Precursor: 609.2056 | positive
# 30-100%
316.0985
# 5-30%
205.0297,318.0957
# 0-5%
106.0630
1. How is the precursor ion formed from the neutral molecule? [2M+Na]+
2. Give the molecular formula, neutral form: C15H19NO3S
3. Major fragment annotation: 316.0985 C15H19NNaO3S+; 106.0630 C5H9NNa+
4. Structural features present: carboxylic acid; amide; piperidine; thiophene
5. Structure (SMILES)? Cc1ccsc1C1CC1C(=O)N1CCCCC1C(=O)O
6. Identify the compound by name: 1-[2-(3-methylthiophen-2-yl)cyclopropanecarbonyl]piperidine-2-carboxylic acid
7. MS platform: Bruker timsTOF Pro 2
8. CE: 20/40/60 eV combined
9. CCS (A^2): 242.8
